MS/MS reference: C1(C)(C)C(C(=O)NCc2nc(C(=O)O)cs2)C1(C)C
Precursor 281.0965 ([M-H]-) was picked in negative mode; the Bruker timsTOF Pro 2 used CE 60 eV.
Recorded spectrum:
- 70.983 <27.6>
- 97.994 <11.0>
- 98.060 <5.1>
- 113.017 <100.0>
Collision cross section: 178.2
